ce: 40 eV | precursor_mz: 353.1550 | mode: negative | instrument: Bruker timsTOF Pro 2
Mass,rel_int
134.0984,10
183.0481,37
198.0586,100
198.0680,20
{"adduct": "[M-H]-", "formula": "C17H26N2O4S", "smiles": "CC(C)c1ccc(S(=O)(=O)N2CCC(C(=O)NCCO)CC2)cc1"}
